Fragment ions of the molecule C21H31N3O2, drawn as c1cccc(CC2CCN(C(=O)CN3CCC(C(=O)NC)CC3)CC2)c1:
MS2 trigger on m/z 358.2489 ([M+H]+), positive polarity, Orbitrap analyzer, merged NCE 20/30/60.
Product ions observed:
[58.029; 3 "C2H4NO+" / 69.070; 2 "C5H9+" / 96.081; 30 "C6H10N+" / 112.076; 22 "C6H10NO+" / 124.076; 6 "C7H10NO+" / 126.091; 17 "C7H12NO+" / 155.118; 100 "C8H15N2O+" / 327.207; 10 "C20H27N2O2+" / 358.248; 49 "C21H32N3O2+"]
